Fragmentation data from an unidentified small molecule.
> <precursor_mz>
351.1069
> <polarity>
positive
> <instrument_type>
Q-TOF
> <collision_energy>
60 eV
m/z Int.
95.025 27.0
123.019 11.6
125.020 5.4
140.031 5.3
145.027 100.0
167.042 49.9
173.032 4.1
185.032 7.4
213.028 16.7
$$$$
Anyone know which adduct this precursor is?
[M+H]+
Annotate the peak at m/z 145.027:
C7H4F3+
Which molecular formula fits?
C16H13F3N4O2
In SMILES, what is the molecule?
CCCn1nc(-c2nc(-c3cccc(C(F)(F)F)c3)no2)ccc1=O
